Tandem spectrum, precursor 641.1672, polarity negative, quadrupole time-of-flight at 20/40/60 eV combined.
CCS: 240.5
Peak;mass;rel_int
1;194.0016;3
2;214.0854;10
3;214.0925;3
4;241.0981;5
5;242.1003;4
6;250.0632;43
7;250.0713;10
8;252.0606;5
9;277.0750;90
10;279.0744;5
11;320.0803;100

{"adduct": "[2M-H]-", "precursor_ion": "C30H31Cl2N6O6-", "fragments": "320.0803 C15H15ClN3O3-", "formula": "C15H16ClN3O3", "rdbe": "9", "groups": "amide, phenol, benzene ring, piperidine, aryl chloride", "smiles": "O=C(Cc1ccc(O)cc1Cl)N1CCCCC1c1ncon1", "name": "2-(2-chloro-4-hydroxyphenyl)-1-[2-(1,2,4-oxadiazol-3-yl)piperidin-1-yl]ethan-1-one"}
